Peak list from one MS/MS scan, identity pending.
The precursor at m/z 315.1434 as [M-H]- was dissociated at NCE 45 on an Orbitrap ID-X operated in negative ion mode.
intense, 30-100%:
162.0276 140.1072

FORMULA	C14H19F3N4O
GROUPS	amide, pyrrolidine, pyrimidine, trifluoromethyl
SMILES	CC(C)(C)NC(=O)C1CCN(c2cc(C(F)(F)F)ncn2)C1
